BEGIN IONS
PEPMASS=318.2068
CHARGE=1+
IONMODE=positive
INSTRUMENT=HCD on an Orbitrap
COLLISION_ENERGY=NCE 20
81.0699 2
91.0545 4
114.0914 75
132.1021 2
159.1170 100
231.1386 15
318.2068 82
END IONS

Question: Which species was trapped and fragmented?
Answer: [M+H]+
Question: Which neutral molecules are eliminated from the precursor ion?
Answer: C4H9NO (morpholine) to 231.1386
Question: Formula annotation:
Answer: C19H27NO3
Question: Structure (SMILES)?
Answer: O=C(OCCN1CCOCC1)C1(c2ccccc2)CCCCC1
